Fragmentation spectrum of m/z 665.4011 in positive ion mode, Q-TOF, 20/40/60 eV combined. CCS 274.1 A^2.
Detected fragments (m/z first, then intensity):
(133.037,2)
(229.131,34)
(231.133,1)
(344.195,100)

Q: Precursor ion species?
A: [2M+Na]+
Q: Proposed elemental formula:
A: C17H27N3O3
Q: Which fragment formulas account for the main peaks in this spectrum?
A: 344.195 C17H27N3NaO3+; 229.131 C12H18N2NaO+
Q: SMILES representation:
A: CCC(CO)NC(=O)Nc1ncccc1OCC1CCCCC1
